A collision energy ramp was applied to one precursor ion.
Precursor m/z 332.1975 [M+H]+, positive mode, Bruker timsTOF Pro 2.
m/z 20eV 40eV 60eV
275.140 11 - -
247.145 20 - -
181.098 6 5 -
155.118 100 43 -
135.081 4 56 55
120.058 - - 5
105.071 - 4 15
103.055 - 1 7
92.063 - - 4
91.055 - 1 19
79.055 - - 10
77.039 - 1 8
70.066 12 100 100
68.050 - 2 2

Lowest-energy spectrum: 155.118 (C8H15N2O+) on top. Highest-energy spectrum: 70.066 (C4H8N+) on top.
Can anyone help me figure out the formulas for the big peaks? 275.140 C15H19N2O3+; 247.145 C14H19N2O2+; 155.118 C8H15N2O+; 135.081 C9H11O+; 105.071 C8H9+; 91.055 C7H7+; 70.066 C4H8N+
Neutral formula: C18H25N3O3
2D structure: COc1cc(C)cc(CNC(=O)N2CCCC2C(=O)NC2CC2)c1
